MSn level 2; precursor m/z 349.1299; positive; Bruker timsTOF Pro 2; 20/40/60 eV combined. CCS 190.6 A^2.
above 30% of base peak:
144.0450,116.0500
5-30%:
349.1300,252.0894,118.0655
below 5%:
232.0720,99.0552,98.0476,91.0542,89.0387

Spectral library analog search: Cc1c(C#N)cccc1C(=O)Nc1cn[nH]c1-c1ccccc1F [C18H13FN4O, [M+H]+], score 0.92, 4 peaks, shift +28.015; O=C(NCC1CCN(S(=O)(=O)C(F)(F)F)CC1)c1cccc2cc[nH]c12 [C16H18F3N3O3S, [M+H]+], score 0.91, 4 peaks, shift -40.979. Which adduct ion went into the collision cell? [M+H]+. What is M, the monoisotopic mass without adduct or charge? 348.1222. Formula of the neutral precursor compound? C19H16N4O3. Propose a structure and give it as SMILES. Cc1nnc(COc2ccc(NC(=O)c3ccc4cc[nH]c4c3)cc2)o1.
